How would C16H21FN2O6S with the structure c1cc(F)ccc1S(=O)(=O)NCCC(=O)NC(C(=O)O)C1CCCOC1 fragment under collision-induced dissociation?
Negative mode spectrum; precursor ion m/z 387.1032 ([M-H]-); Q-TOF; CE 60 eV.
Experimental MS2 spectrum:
(77.9661 3) (NO2S-)
(78.9740 5) (HNO2S-)
(79.9815 10) (H2NO2S-)
(90.0355 2) (C6H4N-)
(95.0311 3) (C6H4F-)
(110.0414 62)
(111.0248 4)
(158.0828 8) (C7H12NO3-)
(168.1030 3) (C9H14NO2-)
(174.0034 100) (C6H5FNO2S-)
